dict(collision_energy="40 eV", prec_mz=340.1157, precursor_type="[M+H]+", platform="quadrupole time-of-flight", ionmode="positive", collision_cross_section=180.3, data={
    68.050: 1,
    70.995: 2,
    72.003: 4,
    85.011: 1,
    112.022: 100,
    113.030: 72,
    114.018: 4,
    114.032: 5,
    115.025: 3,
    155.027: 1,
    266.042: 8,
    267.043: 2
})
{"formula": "C15H21N3O2S2", "fragments": "266.042 C11H12N3OS2+; 113.030 C5H7NS+; 112.022 C5H6NS+", "smiles": "Cc1csc(CN(C)c2ccc(S(=O)(=O)C(C)(C)C)nc2)n1"}
